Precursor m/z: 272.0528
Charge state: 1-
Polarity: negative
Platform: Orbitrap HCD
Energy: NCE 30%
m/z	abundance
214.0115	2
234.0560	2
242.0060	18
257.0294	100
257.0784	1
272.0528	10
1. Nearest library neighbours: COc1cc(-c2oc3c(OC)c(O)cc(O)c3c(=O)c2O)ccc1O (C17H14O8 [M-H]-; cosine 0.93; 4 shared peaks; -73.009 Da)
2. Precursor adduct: [M-H]-
3. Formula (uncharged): C12H10F3NO3
4. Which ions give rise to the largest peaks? 257.0294 C11H6F3NO3-; 242.0060 C10H3F3NO3-
5. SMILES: COc1cc2[nH]c(=O)cc(C(F)(F)F)c2cc1OC
6. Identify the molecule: 6,7-Dimethoxy-4-(trifluoromethyl)quinolin-2(1H)-one
